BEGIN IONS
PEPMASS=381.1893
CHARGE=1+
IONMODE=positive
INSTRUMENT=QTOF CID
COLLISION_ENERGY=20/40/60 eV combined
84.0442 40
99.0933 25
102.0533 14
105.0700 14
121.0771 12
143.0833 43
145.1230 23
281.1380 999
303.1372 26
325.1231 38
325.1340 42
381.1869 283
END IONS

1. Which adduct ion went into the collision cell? [M+Na]+
2. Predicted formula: C19H26N4O3
3. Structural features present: tertiary amine, carbamate, benzene ring, piperazine
4. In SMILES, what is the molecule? CC(C)(C)OC(=O)N1CCN(Cc2nnc(Cc3ccccc3)o2)CC1
5. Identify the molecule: tert-butyl 4-[(5-benzyl-1,3,4-oxadiazol-2-yl)methyl]piperazine-1-carboxylate
